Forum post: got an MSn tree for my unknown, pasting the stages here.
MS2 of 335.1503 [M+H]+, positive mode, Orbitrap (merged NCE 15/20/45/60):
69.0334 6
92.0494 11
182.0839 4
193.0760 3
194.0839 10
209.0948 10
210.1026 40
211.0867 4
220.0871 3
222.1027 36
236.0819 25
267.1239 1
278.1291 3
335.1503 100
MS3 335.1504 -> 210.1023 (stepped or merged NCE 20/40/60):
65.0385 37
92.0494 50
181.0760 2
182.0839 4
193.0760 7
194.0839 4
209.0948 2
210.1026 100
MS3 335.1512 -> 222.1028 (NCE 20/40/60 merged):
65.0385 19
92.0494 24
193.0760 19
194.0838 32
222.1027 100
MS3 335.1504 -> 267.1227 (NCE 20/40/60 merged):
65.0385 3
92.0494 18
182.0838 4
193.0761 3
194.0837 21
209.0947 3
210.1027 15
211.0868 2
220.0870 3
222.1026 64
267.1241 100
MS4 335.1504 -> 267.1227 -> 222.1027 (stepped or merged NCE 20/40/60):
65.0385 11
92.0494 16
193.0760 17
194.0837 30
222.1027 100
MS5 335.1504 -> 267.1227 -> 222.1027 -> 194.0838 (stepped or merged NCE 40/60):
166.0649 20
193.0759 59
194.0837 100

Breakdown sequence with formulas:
C19H19N4O2+ -(C6H7NO2)-> C13H12N3+
C19H19N4O2+ -(C5H7NO2)-> C14H12N3+
C19H19N4O2+ -(C4H4O)-> C15H15N4O+ -(CH3NO)-> C14H12N3+ -(CH2N)-> C13H10N2+
- Formula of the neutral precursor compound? C19H18N4O2
- In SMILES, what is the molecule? O=C(CNC(=O)C1CC1)Nc1ccc(-n2cnc3ccccc32)cc1
